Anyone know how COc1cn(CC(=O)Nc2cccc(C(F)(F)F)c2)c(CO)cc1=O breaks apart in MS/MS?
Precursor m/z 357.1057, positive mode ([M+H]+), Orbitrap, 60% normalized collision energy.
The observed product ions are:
127.035 <36> C7H5F2+
137.047 <46> C7H7NO2+
138.055 <999> C7H8NO2+
139.063 <24> C7H9NO2+
140.034 <44> C6H6NO3+
142.050 <29> C6H8NO3+
152.071 <45> C8H10NO2+
154.048 <98>
155.057 <21> C7H9NO3+
156.065 <122> C7H10NO3+
159.042 <23>
168.065 <72> C8H10NO3+
174.053 <540> C8H7F3N+
182.041 <37> C9H6F2NO+
196.060 <63> C9H10NO4+
